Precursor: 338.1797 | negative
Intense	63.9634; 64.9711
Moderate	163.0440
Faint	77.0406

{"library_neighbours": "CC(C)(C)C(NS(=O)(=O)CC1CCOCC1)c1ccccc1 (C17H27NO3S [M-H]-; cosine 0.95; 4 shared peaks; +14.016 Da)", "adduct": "[M-H]-", "candidate_formulas": "C18H29NO3S (+0.5 ppm), C18H27ClFN3 (-2.3 ppm), C14H29NO8 (-6.9 ppm), C17H32Cl2FN (-7.7 ppm); 27 CHNOPSFCl formulas within 10 ppm", "formula": "C18H29NO3S", "groups": "sulfonamide; benzene ring", "smiles": "CCC(CC)C(NS(=O)(=O)CC1CCOCC1)c1ccccc1", "instrument": "Bruker timsTOF Pro 2", "collision_energy": "60 eV", "ccs": "183.1"}
